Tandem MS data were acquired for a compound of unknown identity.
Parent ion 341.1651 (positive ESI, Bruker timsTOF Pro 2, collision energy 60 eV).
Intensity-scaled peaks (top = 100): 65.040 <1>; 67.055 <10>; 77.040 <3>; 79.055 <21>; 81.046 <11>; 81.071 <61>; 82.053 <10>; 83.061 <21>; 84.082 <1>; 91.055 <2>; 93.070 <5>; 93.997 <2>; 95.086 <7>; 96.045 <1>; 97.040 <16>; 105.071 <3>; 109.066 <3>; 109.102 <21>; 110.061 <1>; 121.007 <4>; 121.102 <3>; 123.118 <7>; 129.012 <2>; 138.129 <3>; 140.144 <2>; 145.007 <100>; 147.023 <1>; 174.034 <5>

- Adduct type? [M+H]+
- Determine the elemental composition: C15H24N4O3S
- Structural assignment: Cn1cc(S(=O)(=O)NCC(=O)N2CC(C)(C)C3CCCC32)cn1
